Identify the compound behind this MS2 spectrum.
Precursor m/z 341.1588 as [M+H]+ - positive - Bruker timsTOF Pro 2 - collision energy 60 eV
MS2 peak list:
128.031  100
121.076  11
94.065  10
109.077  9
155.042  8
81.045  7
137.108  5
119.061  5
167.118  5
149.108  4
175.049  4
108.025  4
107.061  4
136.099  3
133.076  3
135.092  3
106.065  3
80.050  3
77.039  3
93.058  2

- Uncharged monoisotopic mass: 340.1511
- Formula, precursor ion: C16H20F3N4O+
- Give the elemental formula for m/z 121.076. C7H9N2+
- m/z 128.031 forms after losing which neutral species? C10H16FN3O
- Molecular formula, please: C16H19F3N4O
- Anyone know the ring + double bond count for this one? 8
- Contained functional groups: aniline nitrogen; pyridine; pyrazole; trifluoromethyl
- Structure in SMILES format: CCn1cc(C2OCCC2CNc2ncccc2C(F)(F)F)cn1
